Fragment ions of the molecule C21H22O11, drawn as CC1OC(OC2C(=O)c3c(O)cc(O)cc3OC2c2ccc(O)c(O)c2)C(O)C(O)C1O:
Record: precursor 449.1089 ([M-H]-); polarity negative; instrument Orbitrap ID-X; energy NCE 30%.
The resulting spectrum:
125.0237;12%
151.0029;100%
151.0392;7%
177.0184;5%
178.9977;12%
180.0055;5%
285.0395;53%
297.0970;8%
302.0423;3%
303.0501;19%
323.0762;2%
